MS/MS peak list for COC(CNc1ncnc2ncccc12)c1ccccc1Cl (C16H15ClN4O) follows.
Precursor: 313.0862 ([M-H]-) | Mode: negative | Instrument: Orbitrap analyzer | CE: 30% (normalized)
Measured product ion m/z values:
145.0512:12[C7H5N4-] 155.0265:2[C8H8ClO-] 158.0590:100[C8H6N4-] 169.0506:2[C9H5N4-] 281.0590:29[C15H10ClN4-] 313.0854:36[C16H14ClN4O-]
